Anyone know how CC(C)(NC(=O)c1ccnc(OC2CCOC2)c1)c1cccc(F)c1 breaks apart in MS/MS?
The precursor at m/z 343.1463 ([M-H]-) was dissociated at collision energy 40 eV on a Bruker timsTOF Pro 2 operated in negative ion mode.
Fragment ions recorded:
BIG PEAKS [>30%]: [93.023,164.072]
MID-SIZE PEAKS [5-30%]: [94.031,134.060,163.044,257.074,273.105,343.147]
SMALL PEAKS [<5%]: [106.066,136.077,178.069,206.082,247.108,258.083,328.123]
